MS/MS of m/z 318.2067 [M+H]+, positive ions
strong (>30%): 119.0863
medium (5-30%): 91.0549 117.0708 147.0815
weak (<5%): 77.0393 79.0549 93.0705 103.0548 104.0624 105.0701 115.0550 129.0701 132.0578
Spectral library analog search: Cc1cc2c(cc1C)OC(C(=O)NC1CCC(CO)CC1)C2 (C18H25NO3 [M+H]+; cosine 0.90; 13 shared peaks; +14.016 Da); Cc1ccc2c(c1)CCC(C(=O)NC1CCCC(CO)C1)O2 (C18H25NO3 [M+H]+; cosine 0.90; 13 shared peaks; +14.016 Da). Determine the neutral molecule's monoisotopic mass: 317.1991. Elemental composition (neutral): C19H27NO3. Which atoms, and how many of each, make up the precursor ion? C19H28NO3+. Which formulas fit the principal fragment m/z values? 147.0815 C10H11O+; 119.0863 C9H11+; 117.0708 C9H9+; 103.0548 C8H7+; 91.0549 C7H7+. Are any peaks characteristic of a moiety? 91.0549 = benzyl/tropylium, 77.0393 = phenyl. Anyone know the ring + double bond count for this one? 7. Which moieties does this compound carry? amide; benzene ring; piperidine. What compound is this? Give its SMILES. C1CC(C)(OCC)CCN1C(=O)C1COc2cc(C)c(C)cc21. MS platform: Bruker timsTOF Pro 2. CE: 60 eV. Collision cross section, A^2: 180.3.
